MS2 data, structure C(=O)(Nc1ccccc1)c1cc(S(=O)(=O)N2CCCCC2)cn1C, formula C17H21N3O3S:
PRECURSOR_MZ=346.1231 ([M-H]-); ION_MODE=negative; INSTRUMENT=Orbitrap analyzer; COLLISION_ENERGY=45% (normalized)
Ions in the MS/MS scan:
above 30% of base peak: 227.0850, 148.0429
5-30%: 144.0117, 143.0039, 141.9960, 63.9619, 64.9697
below 5%: 271.0748, 94.0292, 81.0214, 346.1221
